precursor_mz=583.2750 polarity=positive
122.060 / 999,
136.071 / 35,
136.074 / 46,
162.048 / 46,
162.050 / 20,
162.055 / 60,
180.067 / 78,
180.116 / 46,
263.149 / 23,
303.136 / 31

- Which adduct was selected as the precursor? [2M+Na]+
- Calc. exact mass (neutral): 280.1423
- What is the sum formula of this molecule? C14H20N2O4
- What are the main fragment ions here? 180.067 C9H10NO3+; 162.055 C9H8NO2+; 136.074 C6H11NNaO+; 122.060 C7H8NO+
- Identify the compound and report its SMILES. Cc1ccc(C(=O)N(CC(=O)O)C2CCOCC2)n1C
- Which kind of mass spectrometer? Bruker timsTOF Pro 2
- Which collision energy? 60 eV
- CCS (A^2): 243.2
